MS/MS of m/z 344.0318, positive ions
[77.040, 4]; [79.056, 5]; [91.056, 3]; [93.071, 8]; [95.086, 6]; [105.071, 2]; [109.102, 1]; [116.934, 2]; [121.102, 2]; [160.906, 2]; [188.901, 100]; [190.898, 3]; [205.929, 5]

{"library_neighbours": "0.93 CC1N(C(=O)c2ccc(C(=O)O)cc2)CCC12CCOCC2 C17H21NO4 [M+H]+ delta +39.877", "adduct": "[M+H]+", "formula": "C14H18BrNO2S", "groups": "amide; thiophene; aryl bromide", "smiles": "O=C(NCC1CCC12CCOCC2)c1cc(Br)cs1", "name": "4-bromo-N-({7-oxaspiro[3.5]nonan-1-yl}methyl)thiophene-2-carboxamide", "instrument": "Bruker timsTOF Pro 2", "collision_energy": "40 eV", "ccs": "170.2"}
